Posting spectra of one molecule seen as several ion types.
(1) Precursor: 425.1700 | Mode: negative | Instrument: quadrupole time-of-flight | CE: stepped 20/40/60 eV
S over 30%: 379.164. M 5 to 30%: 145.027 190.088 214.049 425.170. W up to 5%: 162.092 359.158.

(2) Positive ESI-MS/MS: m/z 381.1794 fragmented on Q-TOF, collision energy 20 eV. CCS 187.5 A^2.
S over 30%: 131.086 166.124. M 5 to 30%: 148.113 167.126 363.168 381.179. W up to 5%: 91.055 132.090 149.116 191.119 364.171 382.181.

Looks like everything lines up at 380.1718 from 425.1700 as [M+HCOO]-, 380.1721 from 381.1794 as [M+H]+ neutral.
Assigned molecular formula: C20H23F3N2O2. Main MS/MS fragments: from the [M+HCOO]- precursor, 379.164 C20H22F3N2O2-; 214.049 C10H7F3NO-; 190.088 C11H12NO2-; 145.027 C7H4F3-. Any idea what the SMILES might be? CC(NC(=O)NCC(O)CCc1ccccc1)c1ccc(C(F)(F)F)cc1.
